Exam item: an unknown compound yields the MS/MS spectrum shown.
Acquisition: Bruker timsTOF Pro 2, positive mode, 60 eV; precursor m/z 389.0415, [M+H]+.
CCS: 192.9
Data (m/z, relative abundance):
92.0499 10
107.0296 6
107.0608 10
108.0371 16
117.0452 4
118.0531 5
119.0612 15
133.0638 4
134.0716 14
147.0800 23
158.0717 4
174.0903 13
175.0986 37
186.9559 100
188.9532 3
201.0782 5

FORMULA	C17H14BrFN4O
SMILES	Cc1nc(-c2cccc(NC(=O)Cc3ccc(Br)c(F)c3)c2)n[nH]1
